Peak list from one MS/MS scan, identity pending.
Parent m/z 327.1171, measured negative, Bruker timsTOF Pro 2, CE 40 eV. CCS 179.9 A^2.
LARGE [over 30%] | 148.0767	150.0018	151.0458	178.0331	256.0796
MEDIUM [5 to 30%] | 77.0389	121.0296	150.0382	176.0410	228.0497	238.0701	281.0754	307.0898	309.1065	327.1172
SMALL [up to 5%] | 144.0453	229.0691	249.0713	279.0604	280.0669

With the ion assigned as [M-H]-, the free molecule has mass 327.1171 + 1.0073 = 328.1244.
10 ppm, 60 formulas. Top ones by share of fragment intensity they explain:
C18H20N2O2S -0.5 ppm, 95%
C8H18F2N8O2S +0.7 ppm, 85%
C13H21ClN6S +2.1 ppm, 86%
C15H21FN2O3S -4.0 ppm, 83%
C11H17FN8OS +4.2 ppm, 86%
For C18H20N2O2S, m/z 238.0701 corresponds to C15H12NS-; C13H21ClN6S offers no such fragment.
Note: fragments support C18H20N2O2S best. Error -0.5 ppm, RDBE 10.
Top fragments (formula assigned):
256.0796 C15H14NOS-, loss of C3H5NO
238.0701 C15H12NS-, loss of C3H7NO2
228.0497 C13H10NOS-, loss of C5H9NO
178.0331 C9H8NOS-, loss of C9H11NO
151.0458 C8H9NS-, loss of C10H10NO2
150.0018 C7H4NOS-, loss of C11H15NO
77.0389 C6H5-, loss of C12H14N2O2S
Observed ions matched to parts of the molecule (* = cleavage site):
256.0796 *c1c(NC(=O)c2ccccc2)sc2c1CCCC2
151.0458 *Nc1sc2c(c1*)CCCC2
77.0389 *c1ccccc1
Record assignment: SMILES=CCNC(=O)c1c(NC(=O)c2ccccc2)sc2c1CCCC2; formula=C18H20N2O2S
